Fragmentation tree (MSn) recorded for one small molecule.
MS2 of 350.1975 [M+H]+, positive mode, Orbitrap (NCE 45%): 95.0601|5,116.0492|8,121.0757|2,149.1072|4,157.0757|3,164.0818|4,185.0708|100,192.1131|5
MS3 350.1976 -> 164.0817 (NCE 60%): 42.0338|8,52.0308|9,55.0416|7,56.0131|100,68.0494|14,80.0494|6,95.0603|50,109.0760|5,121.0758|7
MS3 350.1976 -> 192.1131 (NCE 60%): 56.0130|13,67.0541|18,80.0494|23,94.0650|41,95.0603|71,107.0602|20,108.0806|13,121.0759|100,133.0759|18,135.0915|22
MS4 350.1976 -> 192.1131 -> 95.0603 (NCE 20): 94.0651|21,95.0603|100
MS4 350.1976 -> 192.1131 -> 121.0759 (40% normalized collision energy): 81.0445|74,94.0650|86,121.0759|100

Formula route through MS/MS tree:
C20H24N5O+ -(C12H14N2)-> C8H10N3O+
C20H24N5O+ -(C10H10N2)-> C10H14N3O+ -(C5H7NO)-> C5H7N2+
C20H24N5O+ -(C10H10N2)-> C10H14N3O+ -(C3H5NO)-> C7H9N2+
Q: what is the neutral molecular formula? C20H23N5O
Structure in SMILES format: Cn1nc(-c2ccccc2)cc1C(=O)N1CCC(c2ccnn2C)CC1
